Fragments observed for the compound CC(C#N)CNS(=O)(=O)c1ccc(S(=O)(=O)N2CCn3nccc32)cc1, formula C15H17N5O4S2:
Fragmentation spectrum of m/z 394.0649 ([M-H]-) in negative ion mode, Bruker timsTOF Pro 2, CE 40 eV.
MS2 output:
#,m/z,Intensity [%]
1,222.0467,100
2,155.0049,35
3,168.0124,20
4,139.9945,9
5,141.0015,7
6,130.0664,4
7,194.0275,4
CCS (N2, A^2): 186.9
